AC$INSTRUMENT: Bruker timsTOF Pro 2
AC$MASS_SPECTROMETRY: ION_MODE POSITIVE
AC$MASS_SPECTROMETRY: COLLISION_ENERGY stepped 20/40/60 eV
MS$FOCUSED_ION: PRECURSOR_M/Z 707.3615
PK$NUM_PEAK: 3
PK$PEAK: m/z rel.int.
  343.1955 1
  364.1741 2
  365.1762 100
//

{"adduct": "[2M+Na]+", "neutral_mass": "342.1856", "formula": "C19H23FN4O"}
